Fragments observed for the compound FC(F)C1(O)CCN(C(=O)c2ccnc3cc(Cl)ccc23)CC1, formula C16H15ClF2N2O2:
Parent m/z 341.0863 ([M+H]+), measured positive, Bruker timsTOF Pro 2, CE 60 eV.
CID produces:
101.039 4
128.050 26 C9H6N+
129.057 16 C9H7N+
162.011 4 C9H5ClN+
163.019 18
164.027 100
